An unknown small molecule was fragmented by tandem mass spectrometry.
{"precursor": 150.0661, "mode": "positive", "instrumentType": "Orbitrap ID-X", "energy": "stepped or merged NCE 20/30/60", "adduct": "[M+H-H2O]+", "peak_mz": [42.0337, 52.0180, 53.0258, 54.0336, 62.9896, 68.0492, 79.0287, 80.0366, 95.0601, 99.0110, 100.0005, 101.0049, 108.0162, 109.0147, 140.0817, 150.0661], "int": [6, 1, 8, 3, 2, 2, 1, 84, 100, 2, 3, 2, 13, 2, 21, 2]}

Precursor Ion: C7H8N3O+
Formula: C7H9N3O2
Groups: carboxylic acid
Smiles: CN(C)c1cnc(C(=O)O)cn1
